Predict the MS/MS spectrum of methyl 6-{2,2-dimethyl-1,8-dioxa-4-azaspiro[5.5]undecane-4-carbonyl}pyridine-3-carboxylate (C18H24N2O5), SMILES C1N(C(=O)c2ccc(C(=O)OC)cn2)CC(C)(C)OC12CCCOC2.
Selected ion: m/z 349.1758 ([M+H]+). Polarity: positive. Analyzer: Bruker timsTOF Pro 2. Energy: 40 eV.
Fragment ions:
TALL [over 30%] | 97.0651 [C6H9O+] 136.0399 [C7H6NO2+]
MEDIUM [5 to 30%] | 69.0698 [C5H9+] 79.0543 [C6H7+] 84.0808 [C5H10N+] 164.0348 [C8H6NO3+] 217.0978 [C12H13N2O2+] 235.1075 [C12H15N2O3+] 247.1077 [C13H15N2O3+]
SHORT [up to 5%] | 77.0382 [C6H5+] 81.0697 [C6H9+] 150.1284 [C10H16N+] 154.0499 [C7H8NO3+] 163.0508 [C8H7N2O2+]
